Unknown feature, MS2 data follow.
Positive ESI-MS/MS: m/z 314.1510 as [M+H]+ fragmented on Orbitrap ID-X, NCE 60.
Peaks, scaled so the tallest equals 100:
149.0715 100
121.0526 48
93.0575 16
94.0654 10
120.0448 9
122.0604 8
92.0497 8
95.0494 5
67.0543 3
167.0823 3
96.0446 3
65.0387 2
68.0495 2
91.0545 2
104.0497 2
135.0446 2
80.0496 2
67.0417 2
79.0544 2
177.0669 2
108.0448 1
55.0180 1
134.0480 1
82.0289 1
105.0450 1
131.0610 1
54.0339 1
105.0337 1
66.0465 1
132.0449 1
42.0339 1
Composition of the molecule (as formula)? C17H19N3O3. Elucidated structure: c1cccc(OCC)c1NC(=O)Cn1nc(C2CC2)ccc1=O.
